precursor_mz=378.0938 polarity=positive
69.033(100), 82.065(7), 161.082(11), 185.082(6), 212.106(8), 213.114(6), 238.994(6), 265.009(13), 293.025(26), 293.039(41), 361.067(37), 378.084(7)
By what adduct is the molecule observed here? [M+H]+
Based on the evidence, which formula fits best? C16H20BrN5O
Identify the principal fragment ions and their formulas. 361.067 C16H18BrN4O+, 293.039 C12H14BrN4+, 265.009 C10H10BrN4+, 238.994 C8H8BrN4+, 213.114 C12H13N4+, 185.082 C10H9N4+, 82.065 C5H8N+, 69.033 C4H5O+
What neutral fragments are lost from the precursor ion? H3N (ammonia) to 361.067
What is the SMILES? NC1CCCN(c2c(Br)cnc3[nH]cc(NC(=O)C4CC4)c23)C1
Instrument: Orbitrap ID-X
Collision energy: NCE 20/30/60 merged
